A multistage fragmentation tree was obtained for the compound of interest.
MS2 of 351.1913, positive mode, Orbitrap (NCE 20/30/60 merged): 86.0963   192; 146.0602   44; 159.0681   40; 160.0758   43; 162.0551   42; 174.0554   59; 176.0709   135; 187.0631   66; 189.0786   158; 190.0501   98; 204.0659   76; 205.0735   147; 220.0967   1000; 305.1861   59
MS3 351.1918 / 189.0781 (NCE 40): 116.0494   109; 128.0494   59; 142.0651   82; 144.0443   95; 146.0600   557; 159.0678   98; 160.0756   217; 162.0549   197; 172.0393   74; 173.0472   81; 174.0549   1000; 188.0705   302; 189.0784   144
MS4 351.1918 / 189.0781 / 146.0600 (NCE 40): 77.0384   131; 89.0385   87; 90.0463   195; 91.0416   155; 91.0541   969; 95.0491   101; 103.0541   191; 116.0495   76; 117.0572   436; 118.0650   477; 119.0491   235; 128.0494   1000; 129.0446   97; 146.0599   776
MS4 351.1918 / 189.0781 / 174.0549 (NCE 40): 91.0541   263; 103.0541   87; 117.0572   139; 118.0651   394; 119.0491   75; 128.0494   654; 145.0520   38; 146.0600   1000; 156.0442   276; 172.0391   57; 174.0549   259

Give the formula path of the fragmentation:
C18H27N2O5+, minus C7H16NO3 gives C11H11NO2+, minus C2H3O gives C9H8NO+
C18H27N2O5+, minus C7H16NO3 gives C11H11NO2+, minus CH3 gives C10H8NO2+
{"adduct": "[M+H]+", "formula": "C18H26N2O5", "smiles": "COc1cc2c(cc1OC)CN(C(=O)NC(CC(C)C)C(=O)O)CC2"}
